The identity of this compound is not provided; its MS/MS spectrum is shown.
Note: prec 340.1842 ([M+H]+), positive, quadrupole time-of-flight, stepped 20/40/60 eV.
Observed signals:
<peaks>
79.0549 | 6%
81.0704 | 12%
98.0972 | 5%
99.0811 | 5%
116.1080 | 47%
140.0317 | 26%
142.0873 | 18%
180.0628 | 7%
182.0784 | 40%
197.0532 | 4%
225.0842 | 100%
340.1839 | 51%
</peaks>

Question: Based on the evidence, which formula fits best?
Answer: C17H23F2N3O2
Question: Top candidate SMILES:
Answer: c1(F)cccc(F)c1N1CCC(NC(=O)N2CCC(CO)CC2)C1
